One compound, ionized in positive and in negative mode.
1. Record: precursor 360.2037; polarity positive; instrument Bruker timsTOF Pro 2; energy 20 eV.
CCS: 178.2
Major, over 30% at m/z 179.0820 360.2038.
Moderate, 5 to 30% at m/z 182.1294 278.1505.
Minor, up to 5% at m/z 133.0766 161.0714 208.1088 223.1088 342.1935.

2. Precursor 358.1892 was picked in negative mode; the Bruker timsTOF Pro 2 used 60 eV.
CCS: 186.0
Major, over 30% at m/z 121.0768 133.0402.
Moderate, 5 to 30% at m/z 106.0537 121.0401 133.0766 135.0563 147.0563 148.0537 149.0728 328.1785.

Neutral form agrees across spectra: 359.1964 from 360.2037 as [M+H]+, 359.1965 from 358.1892 as [M-H]-.
1. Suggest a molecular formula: C18H25N5O3
2. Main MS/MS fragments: from the [M-H]- precursor, 328.1785 C17H22N5O2-; 133.0402 C7H5N2O-; 121.0768 C7H9N2-; 121.0401 C6H5N2O-; 106.0537 C6H6N2-
3. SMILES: Cn1cc(C2(C)CN(C(=O)c3c[nH]nc3C3CCOCC3)CCO2)cn1
